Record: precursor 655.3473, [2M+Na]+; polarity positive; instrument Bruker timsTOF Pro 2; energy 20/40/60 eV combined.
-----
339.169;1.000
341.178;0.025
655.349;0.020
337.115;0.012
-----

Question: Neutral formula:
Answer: C18H24N2O3
Question: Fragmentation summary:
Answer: 339.169 C18H24N2NaO3+
Question: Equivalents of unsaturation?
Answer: 8
